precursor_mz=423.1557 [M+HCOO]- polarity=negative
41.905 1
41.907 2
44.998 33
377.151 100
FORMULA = C22H22N2O4
RDBE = 13
GROUPS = lactone, amide, benzene ring, piperidine
SMILES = CC(=O)Nc1ccc(CC(=O)N2CCCC3(C2)OC(=O)c2ccccc23)cc1
INSTRUMENT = Orbitrap ID-X
COLLISION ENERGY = 20% (normalized)
